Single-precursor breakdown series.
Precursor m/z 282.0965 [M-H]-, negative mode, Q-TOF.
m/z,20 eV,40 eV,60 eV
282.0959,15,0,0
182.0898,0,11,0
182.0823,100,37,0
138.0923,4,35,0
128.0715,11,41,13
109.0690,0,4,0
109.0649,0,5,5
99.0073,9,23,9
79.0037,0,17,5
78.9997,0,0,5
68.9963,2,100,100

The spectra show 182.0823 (C9H12NO3-) as the strongest signal at low energy, with 68.9963 (CF3-) taking its place at high energy.
- What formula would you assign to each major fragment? 182.0823 C9H12NO3-; 138.0923 C8H12NO-; 128.0715 C6H10NO2-; 99.0073 C2H2F3O-; 68.9963 CF3-
- What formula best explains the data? C11H16F3NO4
- Enter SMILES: O=C(O)C1CCN(C(=O)CCOCC(F)(F)F)CC1
